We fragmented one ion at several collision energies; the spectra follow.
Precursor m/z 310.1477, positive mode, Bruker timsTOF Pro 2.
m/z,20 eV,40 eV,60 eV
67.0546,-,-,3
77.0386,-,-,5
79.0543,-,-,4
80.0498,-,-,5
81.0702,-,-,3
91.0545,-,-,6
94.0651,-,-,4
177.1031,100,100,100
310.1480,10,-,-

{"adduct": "[M+H]+", "fragments": "177.1031 C10H13N2O+", "formula": "C14H17F2N5O", "smiles": "O=C(Nc1cnn(C(F)F)c1)c1cc(C2CCCCC2)n[nH]1"}
